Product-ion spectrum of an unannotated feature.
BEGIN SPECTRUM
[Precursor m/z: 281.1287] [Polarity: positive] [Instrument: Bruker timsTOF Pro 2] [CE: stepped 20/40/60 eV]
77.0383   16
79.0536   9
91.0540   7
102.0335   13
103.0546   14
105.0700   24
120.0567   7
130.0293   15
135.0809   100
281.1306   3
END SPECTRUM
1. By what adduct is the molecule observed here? [M+H]+
2. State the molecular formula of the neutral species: C17H16N2O2
3. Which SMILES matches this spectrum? COc1ccc(CCNC(=O)c2ccc(C#N)cc2)cc1
